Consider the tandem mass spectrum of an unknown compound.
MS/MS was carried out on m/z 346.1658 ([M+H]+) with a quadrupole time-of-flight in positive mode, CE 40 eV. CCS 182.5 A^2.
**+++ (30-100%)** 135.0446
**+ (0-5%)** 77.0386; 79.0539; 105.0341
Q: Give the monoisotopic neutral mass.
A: 345.1576
Q: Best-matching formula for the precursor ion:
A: C19H24NO5+
Q: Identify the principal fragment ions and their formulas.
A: 135.0446 C8H7O2+; 77.0386 C6H5+
Q: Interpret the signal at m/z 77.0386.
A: C6H5+
Q: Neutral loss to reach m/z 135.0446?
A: C11H17NO3
Q: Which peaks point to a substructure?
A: 135.0446 = methylenedioxybenzyl or methoxybenzoyl, 77.0386 = phenyl
Q: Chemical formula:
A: C19H23NO5
Q: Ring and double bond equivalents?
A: 9
Q: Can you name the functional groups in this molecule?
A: carboxylic acid, amide, benzene ring
Q: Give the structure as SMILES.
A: O=C(C1CCC(C(=O)O)C1)N(Cc1ccc2c(c1)OCO2)CC1CC1
Q: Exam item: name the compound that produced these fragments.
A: rac-(1R,3S)-3-{[(1,3-dioxaindan-5-yl)methyl](cyclopropylmethyl)carbamoyl}cyclopentane-1-carboxylic acid
